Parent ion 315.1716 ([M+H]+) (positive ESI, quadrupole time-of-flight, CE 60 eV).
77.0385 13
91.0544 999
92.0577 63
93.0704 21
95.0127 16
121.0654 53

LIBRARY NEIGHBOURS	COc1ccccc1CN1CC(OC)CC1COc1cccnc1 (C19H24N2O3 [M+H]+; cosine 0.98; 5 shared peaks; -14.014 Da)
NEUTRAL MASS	314.1630
FORMULA	C18H22N2O3
SMILES	COc1ccccc1CNC1CCN(C(=O)c2ccco2)CC1
NAME	1-(furan-2-carbonyl)-N-[(2-methoxyphenyl)methyl]piperidin-4-amine
